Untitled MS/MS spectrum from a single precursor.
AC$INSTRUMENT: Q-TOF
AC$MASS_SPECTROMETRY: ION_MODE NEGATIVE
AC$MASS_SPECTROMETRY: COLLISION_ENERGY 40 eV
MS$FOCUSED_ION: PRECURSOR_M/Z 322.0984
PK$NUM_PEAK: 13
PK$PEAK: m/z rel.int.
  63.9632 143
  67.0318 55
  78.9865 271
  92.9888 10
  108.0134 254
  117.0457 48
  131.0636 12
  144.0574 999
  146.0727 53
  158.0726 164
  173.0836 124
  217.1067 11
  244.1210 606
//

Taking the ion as [M-H]-, the neutral mass is 322.0984 + 1.0073 = 323.1057 Da.
10 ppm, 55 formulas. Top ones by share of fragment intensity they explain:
C13H17N5O3S +1.4 ppm, 100%
C10H18FN5O4S -2.1 ppm, 90%
C9H21F3N3O2PS +3.9 ppm, 90%
C9H16F2N7O2P -4.5 ppm, 95%
C8H17F4N5O2S +5.5 ppm, 96%
C13H17N5O3S explains the most fragment signal, so it is taken as the formula (+1.4 ppm, 8 rings plus double bonds).
Fragment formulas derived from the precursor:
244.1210 C12H14N5O-, loss of CH2O2S
173.0836 C9H9N4-, loss of C4H7NO3S
158.0726 C9H8N3-, loss of C4H8N2O3S
144.0574 C8H6N3-, loss of C5H10N2O3S
108.0134 C2H6NO2S-, loss of C11H10N4O
78.9865 CH3O2S-, loss of C12H13N5O
63.9632 O2S-, loss of C13H16N5O
Fragment-to-structure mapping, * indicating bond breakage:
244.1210 *N(C)CC(=O)NCc1ccnc(-n2cccn2)c1
173.0836 *NCc1ccnc(-n2cccn2)c1
158.0726 *Cc1ccnc(-n2cccn2)c1
144.0574 *c1ccnc(-n2cccn2)c1
Correct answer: CN(CC(=O)NCc1ccnc(-n2cccn2)c1)S(C)(=O)=O with formula C13H17N5O3S
